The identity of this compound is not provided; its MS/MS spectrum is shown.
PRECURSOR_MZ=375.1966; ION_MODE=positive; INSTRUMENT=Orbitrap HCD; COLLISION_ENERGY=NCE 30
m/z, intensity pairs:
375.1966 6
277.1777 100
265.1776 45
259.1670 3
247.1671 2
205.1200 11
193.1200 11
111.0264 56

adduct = [M+H]+
neutral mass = 374.1889
precursor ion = C18H27N6OS+
fragments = 277.1777 C13H21N6O+, 265.1776 C12H21N6O+, 111.0264 C6H7S+
formula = C18H26N6OS
rdbe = 9
groups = alcohol, thiophene, imidazole, pyrimidine
smiles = CCCn1cnc2c(NCc3ccc(C)s3)nc(NC(CC)CO)nc21
name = GV-58
